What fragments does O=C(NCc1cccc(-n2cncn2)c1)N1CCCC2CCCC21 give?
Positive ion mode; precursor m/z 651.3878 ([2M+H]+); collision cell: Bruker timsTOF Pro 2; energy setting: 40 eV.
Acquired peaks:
Strong: 326.198 [C18H24N5O+] 126.128 [C8H16N+]
Weak: 201.077 [C10H9N4O+] 152.108 [C9H14NO+] 109.101 [C8H13+]
Ion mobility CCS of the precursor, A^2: 258.6
